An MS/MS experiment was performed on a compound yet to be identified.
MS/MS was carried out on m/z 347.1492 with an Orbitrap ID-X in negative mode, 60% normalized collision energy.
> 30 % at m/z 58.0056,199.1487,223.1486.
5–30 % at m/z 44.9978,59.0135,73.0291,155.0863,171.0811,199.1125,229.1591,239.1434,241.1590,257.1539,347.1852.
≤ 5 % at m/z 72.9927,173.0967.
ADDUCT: [M-H]-
FORMULA: C19H24O6
SMILES: C=C1CC23CC1CCC2C12OC(=O)C(C)(C(O)CC1O)C2C3C(=O)O
NAME: Gibberellin A54
